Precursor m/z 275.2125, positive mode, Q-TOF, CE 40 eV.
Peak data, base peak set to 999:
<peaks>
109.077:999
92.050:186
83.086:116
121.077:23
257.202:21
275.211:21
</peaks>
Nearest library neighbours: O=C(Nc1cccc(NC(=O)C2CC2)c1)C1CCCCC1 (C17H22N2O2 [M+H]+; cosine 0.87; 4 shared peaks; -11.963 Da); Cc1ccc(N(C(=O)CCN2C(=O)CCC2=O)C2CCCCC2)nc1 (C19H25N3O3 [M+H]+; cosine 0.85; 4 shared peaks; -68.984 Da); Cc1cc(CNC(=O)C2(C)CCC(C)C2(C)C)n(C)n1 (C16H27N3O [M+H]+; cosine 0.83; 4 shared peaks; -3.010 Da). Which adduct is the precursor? [M+H]+. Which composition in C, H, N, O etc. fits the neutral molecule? C17H26N2O. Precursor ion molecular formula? C17H27N2O+. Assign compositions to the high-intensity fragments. 109.077 C6H9N2+; 92.050 C6H6N+; 83.086 C6H11+. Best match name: 4-tert-butyl-N-(3-methylpyridin-2-yl)cyclohexane-1-carboxamide. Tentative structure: C1(C(C)(C)C)CCC(C(=O)Nc2ncccc2C)CC1.
